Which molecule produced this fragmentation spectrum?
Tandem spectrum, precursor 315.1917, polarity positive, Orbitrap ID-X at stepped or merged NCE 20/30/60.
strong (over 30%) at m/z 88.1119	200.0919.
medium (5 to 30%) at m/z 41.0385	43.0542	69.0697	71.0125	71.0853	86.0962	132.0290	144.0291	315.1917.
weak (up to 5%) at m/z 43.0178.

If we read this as [M+H]+, the neutral should be 315.1917 - 1.0073 = 314.1844 Da.
Within 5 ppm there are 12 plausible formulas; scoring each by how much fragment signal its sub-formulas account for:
C11H22F4N6 +0.7 ppm, 67%
C15H26N2O5 +0.8 ppm, 100%
C13H28F2N2O2S +1.5 ppm, 96%
C16H22N6O -3.5 ppm, 69%
C9H27N6O4P +4.1 ppm, 69%
Best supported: C15H26N2O5, mass error +0.8 ppm, RDBE 4.
Here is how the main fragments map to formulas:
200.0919 C9H14NO4+, loss of C6H13NO
132.0290 C4H6NO4+, loss of C11H21NO
88.1119 C5H14N+, loss of C10H13NO5
86.0962 C5H12N+, loss of C10H15NO5; leucine/isoleucine immonium
69.0697 C5H9+, loss of C10H18N2O5
Here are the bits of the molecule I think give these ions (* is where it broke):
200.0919 *C(CC(C)C)NC(=O)C1OC1C(=O)O
132.0290 *NC(=O)C1OC1C(=O)O
88.1119 *NCCC(C)C
86.0962 *NCCC(C)C
Class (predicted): Amino acids, peptides, and analogues
Assigned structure CC(C)CCNC(=O)C(CC(C)C)NC(=O)C1OC1C(=O)O; molecular formula C15H26N2O5.
